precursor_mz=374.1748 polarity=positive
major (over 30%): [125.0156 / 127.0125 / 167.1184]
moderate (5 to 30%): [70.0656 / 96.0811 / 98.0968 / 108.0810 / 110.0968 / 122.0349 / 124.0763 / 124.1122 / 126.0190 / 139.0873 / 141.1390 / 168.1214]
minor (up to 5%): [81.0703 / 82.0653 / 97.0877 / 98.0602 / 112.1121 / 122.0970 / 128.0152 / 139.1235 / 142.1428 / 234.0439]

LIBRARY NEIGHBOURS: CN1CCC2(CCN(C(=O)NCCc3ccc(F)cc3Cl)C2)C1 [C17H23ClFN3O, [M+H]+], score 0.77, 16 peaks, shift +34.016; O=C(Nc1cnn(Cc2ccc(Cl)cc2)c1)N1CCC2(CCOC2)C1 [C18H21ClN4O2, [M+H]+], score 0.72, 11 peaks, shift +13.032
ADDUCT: [M+H]+
FORMULA: C19H24ClN5O
FRAGMENTS: 167.1184 C9H15N2O+, 141.1390 C8H17N2+, 125.0156 C7H6Cl+, 124.1122 C8H14N+, 124.0763 C7H10NO+, 110.0968 C7H12N+, 108.0810 C7H10N+, 96.0811 C6H10N+
SMILES: CN1CCC2(CCN(C(=O)Nc3cnn(Cc4ccc(Cl)cc4)c3)C2)C1
INSTRUMENT: Bruker timsTOF Pro 2
COLLISION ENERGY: 40 eV
CCS: 186.9
